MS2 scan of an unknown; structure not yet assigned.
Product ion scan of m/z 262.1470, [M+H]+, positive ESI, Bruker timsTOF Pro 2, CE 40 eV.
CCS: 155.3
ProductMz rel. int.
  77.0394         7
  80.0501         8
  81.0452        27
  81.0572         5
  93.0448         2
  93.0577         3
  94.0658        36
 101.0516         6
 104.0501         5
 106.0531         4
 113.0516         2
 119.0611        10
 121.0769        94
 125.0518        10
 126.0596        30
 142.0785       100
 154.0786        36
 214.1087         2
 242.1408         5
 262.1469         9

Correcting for [M+H]+, the parent compound comes out at 262.1470 - 1.0073 = 261.1397 Da.
10 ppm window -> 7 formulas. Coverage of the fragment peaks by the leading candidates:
C10H17F2N5O -1.5 ppm, 94%
C13H16FN5 +2.9 ppm, 100%
C12H21ClFN3 -4.1 ppm, 55%
Record: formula C13H16FN5; mass accuracy +2.9 ppm; RDBE 8; chosen by fragment support.
Breaking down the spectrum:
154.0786 C7H9FN3+, loss of C6H8N2
142.0785 C6H9FN3+, loss of C7H8N2
126.0596 C6H7FN2+, loss of C7H10N3
125.0518 C6H6FN2+, loss of C7H11N3
121.0769 C7H9N2+, loss of C6H8FN3
119.0611 C7H7N2+, loss of C6H10FN3
94.0658 C6H8N+, loss of C7H9FN4
81.0452 C4H5N2+, loss of C9H12FN3
80.0501 C5H6N+, loss of C8H11FN4
Pieces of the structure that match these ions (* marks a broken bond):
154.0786 *CN(*)c1nc(C)nc(C)c1F
142.0785 *N(*)c1nc(C)nc(C)c1F
126.0596 *c1nc(C)nc(C)c1F
125.0518 *c1nc(C)nc(C)c1F
Taken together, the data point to c1(N2CCCC2c2ccn[nH]2)nc(C)nc(C)c1F (C13H16FN5).
The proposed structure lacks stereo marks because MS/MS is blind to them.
